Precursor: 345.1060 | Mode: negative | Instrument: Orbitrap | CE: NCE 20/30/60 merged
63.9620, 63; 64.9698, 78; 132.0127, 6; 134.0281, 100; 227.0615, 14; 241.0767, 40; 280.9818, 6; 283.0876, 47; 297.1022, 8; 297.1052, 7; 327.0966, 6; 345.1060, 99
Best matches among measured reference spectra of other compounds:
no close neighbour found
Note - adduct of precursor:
[M-H]-
MolecularFormula:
C13H22N4O3S2
Can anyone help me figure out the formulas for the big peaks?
283.0876 C11H15N4O3S-, 241.0767 C9H13N4O2S-, 134.0281 C4H8NO2S-, 64.9698 HO2S-, 63.9620 O2S-
What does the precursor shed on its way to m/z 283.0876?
C2H6S
What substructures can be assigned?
alcohol, sulfonamide, thioether
Enter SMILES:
C(NS(=O)(=O)c1ccc(NCC(C)(O)CSC)nn1)C1CC1
Which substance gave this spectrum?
N-(cyclopropylmethyl)-6-{[2-hydroxy-2-methyl-3-(methylsulfanyl)propyl]amino}pyridazine-3-sulfonamide
